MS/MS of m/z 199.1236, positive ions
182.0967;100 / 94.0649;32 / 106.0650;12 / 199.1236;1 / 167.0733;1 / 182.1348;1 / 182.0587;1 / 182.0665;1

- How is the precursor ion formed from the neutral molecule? [M+H]+
- Formula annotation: C13H14N2
- Which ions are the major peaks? 182.0967 C13H12N+; 106.0650 C7H8N+; 94.0649 C6H8N+
- What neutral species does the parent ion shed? H3N (ammonia) to 182.0967
- Determine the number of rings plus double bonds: 8
- Compound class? Organic nitrogen compounds > Organonitrogen compounds > Amines
- Groups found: primary amine, benzene ring, pyridine
- Report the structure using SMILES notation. c1cccc(C(N)Cc2ccccn2)c1
- Any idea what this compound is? Lanicemine
- Instrument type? Orbitrap ID-X
- CE: 20% (normalized)
